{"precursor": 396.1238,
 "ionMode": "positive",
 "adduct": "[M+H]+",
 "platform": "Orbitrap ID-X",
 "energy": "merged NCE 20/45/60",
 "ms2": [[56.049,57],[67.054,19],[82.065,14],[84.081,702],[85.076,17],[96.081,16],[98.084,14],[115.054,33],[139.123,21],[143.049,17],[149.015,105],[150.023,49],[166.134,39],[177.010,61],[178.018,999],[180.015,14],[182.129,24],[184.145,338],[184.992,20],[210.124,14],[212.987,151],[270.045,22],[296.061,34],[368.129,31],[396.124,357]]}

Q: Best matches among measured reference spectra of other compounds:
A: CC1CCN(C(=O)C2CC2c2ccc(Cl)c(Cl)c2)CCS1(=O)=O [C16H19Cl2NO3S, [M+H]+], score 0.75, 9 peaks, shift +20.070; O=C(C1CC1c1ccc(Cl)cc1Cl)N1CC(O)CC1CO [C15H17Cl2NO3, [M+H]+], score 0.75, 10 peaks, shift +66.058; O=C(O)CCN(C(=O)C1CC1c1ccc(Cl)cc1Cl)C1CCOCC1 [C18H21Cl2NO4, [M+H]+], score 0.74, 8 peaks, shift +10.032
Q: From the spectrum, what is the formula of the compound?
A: C19H23Cl2N3O2
Q: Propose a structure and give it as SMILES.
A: C1NCCN(C2CCCN(C(=O)C3CC3c3ccc(Cl)cc3Cl)C2)C1=O
